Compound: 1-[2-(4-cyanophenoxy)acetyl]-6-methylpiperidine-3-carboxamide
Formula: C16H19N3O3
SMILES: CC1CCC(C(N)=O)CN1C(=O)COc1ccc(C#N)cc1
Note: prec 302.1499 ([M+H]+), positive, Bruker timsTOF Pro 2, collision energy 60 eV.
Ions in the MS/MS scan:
Intense: 102.0341 [C7H4N+]
Moderate: 75.0227 [C6H3+] / 77.0389 [C6H5+] / 79.0543 [C6H7+] / 80.0497 [C5H6N+] / 81.0700 [C6H9+] / 82.0655 [C5H8N+] / 91.0547 [C7H7+] / 93.0577 [C6H7N+] / 96.0810 [C6H10N+] / 98.0965 [C6H12N+] / 104.0497 [C7H6N+] / 108.0815 [C7H10N+] / 130.0405 / 132.0440 [C8H6NO+]
Faint: 76.0182
CCS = 176.0
